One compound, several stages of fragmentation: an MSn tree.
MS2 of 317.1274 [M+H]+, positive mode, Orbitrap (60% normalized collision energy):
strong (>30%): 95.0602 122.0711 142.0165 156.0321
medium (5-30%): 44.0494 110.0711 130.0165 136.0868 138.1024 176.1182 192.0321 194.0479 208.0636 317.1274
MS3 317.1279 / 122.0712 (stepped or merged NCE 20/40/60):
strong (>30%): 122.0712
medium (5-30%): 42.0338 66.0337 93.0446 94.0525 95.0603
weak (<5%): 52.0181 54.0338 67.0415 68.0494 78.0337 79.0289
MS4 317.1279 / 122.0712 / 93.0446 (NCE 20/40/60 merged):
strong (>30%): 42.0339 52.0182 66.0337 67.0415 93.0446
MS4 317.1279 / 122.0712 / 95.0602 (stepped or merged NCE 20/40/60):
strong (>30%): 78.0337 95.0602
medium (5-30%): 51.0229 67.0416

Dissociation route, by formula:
C15H18ClN6+, minus C9H10ClN3 gives C6H8N3+, minus CH3N gives C5H5N2+
C15H18ClN6+, minus C9H10ClN3 gives C6H8N3+, minus CHN gives C5H7N2+
Which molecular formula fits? C15H17ClN6. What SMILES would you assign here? Cc1ccc(N2CC3CN(c4ncc(Cl)cn4)CC3C2)nn1.
